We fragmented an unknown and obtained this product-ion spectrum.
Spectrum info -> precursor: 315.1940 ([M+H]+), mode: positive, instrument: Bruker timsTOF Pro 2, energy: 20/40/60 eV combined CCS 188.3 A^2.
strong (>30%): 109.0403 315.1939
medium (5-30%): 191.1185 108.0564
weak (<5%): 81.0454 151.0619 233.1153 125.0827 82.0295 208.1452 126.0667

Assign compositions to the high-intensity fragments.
191.1185 C11H15N2O+; 151.0619 C6H7N4O+; 109.0403 C5H5N2O+; 108.0564 C5H6N3+; 81.0454 C4H5N2+
What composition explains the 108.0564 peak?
C5H6N3+
Elemental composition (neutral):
C16H22N6O
Proposed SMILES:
Cc1c(C(=O)NCc2cncnc2N)cnn1C1CCCCC1
